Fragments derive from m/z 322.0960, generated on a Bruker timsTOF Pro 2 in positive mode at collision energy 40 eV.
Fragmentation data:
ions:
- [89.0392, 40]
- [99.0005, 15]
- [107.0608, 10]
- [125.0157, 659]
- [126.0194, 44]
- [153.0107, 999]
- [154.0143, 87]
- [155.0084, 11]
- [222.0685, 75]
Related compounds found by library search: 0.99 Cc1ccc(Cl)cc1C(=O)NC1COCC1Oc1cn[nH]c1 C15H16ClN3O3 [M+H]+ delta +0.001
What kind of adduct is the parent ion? [M+H]+
Candidate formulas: C15H16ClN3O3 (+2.2 ppm), C10H22ClFNO5P (-6.5 ppm), C8H13ClFN9O2 (+7.0 ppm), C11H20N3O4PS (-7.8 ppm); 68 CHNOPSFCl formulas within 10 ppm
Formula: C15H16ClN3O3
Parent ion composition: C15H17ClN3O3+
Fragment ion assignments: 222.0685 C12H13ClNO+; 153.0107 C8H6ClO+; 125.0157 C7H6Cl+
Double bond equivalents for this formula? 9
Putative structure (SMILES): c1ccc(Cl)c(C)c1C(=O)NC1COCC1Oc1cn[nH]c1
Annotated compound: 3-chloro-2-methyl-N-[(3S,4S)-4-(1H-pyrazol-4-yloxy)oxolan-3-yl]benzamide
